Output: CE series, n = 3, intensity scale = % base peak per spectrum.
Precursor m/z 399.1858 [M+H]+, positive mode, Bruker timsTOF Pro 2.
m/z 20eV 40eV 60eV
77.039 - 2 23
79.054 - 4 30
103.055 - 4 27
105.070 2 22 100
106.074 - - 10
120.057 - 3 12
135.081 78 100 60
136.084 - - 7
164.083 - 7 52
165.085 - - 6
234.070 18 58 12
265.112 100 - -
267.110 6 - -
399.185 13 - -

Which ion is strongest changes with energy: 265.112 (C12H17N4OS+) at the low end, 105.070 (C8H9+) at the high end.
- Annotated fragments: 265.112 C12H17N4OS+, 234.070 C11H12N3OS+, 135.081 C9H11O+, 105.070 C8H9+, 103.055 C8H7+, 79.054 C6H7+, 77.039 C6H5+
- Chemical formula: C21H26N4O2S
- Putative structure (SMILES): s1cc(CN(C)C(C)c2ccccc2OC)nc1-c1c(C)c(C)nn(C)c1=O
